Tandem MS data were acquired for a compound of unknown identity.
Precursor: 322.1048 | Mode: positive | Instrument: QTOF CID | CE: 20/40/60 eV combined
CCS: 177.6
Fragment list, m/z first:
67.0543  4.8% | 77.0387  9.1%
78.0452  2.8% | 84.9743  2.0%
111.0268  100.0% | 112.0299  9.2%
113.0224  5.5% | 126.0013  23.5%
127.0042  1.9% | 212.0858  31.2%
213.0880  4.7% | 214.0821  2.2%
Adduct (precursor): [M+H]+
What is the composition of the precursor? C15H20N3OS2+
Fragment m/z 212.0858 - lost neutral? C6H6S
What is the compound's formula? C15H19N3OS2
Which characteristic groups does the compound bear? amide; tertiary amine; piperazine; thiophene
Identify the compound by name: 1-(3-methyl-1,2-thiazole-4-carbonyl)-4-[1-(thiophen-3-yl)ethyl]piperazine
Predicted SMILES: Cc1nscc1C(=O)N1CCN(C(C)c2ccsc2)CC1
